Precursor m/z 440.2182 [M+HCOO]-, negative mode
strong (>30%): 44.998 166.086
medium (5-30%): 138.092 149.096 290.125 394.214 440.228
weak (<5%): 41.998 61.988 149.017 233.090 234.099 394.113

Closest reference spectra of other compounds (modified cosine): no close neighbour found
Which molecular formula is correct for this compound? C23H29N3O3
Key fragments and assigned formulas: 166.086 C9H12NO2-; 138.092 C8H12NO-
Any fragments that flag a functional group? 41.998 = cyanate
Inferred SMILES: c12ccc(N3CC(C(=O)NC4CCCC4)CC3=O)cc1CCN2C(=O)C1CCC1
Instrument: Orbitrap ID-X
CE: merged NCE 15/20/60
